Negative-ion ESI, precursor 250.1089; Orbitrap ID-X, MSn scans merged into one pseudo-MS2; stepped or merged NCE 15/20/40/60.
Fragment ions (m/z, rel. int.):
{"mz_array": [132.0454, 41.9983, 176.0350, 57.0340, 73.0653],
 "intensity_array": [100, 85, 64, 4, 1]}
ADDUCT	[M-H]-
NEUTRAL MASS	251.1158
FORMULA	C13H17NO4
SMILES	Cc1cccc(NC(=O)OC(C)(C)C)c1C(=O)O
NAME	Boc-2-amino-6-methylbenzoic acid
